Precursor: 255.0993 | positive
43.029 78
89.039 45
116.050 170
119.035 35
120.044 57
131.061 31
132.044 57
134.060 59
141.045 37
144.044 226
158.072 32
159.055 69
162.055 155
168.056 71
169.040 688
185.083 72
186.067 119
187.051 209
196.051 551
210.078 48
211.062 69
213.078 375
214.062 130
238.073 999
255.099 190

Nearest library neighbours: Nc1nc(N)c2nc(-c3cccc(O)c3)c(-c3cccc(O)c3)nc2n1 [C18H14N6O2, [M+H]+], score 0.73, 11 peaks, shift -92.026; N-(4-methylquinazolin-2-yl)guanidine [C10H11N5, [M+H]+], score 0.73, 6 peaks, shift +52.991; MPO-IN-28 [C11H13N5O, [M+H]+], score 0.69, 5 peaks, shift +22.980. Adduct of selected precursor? [M+H]+. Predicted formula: C12H10N6O. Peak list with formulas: 238.073 C12H8N5O+, 210.078 C11H8N5+. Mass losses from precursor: H3N (ammonia) to 238.073. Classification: Organoheterocyclic compounds > Pteridines and derivatives. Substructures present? phenol; benzene ring; pyrimidine. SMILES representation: Nc1nc(N)c2nc(-c3cccc(O)c3)cnc2n1. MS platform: Orbitrap ID-X. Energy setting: NCE 60.
